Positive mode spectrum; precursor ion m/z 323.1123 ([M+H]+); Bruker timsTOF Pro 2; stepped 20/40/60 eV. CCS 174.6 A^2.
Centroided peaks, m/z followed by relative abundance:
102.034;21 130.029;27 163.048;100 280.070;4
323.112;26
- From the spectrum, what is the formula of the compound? C15H13F3N4O
- What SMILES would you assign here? CN(Cc1nccn1CC(F)(F)F)C(=O)c1cccc(C#N)c1
